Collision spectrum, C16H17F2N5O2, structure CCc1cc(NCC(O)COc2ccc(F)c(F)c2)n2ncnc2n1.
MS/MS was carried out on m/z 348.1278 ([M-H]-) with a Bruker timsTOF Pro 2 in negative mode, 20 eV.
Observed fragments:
strong (>30%): 129.0154 218.1051
medium (5-30%): 188.0938 348.1262
weak (<5%): 219.0997
Ion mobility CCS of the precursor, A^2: 188.2
